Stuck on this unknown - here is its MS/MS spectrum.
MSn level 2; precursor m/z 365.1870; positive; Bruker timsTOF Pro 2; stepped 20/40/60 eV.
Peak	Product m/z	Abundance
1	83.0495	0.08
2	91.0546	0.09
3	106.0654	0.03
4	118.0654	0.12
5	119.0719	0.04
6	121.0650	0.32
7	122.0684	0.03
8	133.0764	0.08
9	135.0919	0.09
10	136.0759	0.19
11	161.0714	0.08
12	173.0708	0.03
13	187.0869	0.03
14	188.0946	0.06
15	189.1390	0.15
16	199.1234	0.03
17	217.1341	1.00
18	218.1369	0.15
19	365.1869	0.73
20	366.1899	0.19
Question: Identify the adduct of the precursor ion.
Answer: [M+H]+
Question: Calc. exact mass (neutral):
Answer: 364.1787
Question: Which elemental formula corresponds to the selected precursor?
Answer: C22H25N2O3+
Question: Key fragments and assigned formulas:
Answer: 217.1341 C13H17N2O+, 136.0759 C8H10NO+, 121.0650 C8H9O+
Question: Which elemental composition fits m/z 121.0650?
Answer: C8H9O+
Question: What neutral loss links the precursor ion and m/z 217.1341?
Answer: C9H8O2
Question: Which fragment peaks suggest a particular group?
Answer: 91.0546 = benzyl/tropylium
Question: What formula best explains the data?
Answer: C22H24N2O3
Question: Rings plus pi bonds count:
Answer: 12
Question: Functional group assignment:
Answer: amide, methoxy, benzene ring
Question: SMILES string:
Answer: COc1cccc(CC(=O)N2CCc3ccc(NC(=O)C4(C)CC4)cc32)c1
Question: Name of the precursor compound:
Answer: N-{1-[2-(3-methoxyphenyl)acetyl]-2,3-dihydro-1H-indol-6-yl}-1-methylcyclopropane-1-carboxamide
